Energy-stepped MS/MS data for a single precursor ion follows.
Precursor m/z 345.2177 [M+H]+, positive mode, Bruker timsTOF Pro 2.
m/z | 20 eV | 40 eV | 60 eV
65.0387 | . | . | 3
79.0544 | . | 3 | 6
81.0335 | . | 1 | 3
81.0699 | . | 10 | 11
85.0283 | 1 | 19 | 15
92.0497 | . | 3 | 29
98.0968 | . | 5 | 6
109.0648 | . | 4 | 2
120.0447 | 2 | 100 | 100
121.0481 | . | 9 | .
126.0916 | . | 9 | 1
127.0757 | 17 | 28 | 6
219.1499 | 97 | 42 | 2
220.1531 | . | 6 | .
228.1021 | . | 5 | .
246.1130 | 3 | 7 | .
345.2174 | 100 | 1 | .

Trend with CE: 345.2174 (C20H29N2O3+) dominant early, 120.0447 (C7H6NO+) dominant late.
Q: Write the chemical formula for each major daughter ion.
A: 219.1499 C13H19N2O+; 127.0757 C7H11O2+; 120.0447 C7H6NO+; 92.0497 C6H6N+; 85.0283 C4H5O2+; 81.0699 C6H9+
Q: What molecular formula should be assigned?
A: C20H28N2O3
Q: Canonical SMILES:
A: C1CCOC1CCC(=O)Nc1ccc(C(=O)N2CCCCCC2)cc1
